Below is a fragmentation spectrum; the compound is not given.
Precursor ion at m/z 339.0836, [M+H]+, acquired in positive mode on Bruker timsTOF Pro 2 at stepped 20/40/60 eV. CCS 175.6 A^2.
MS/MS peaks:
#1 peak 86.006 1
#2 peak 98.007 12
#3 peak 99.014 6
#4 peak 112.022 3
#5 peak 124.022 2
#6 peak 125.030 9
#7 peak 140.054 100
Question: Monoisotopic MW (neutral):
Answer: 338.0759
Question: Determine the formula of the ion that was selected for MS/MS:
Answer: C15H19N2O3S2+
Question: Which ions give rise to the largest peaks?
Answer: 140.054 C7H10NS+, 125.030 C6H7NS+, 112.022 C5H6NS+, 99.014 C4H5NS+, 98.007 C4H4NS+
Question: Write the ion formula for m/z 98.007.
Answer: C4H4NS+
Question: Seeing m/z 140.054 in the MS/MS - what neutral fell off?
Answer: C8H9NO3S
Question: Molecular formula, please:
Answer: C15H18N2O3S2
Question: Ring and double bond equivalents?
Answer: 8
Question: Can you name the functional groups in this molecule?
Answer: sulfonamide; benzene ring; thiazole
Question: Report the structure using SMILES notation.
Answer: CCC(C)(NS(=O)(=O)c1ccc2c(c1)CCO2)c1nccs1
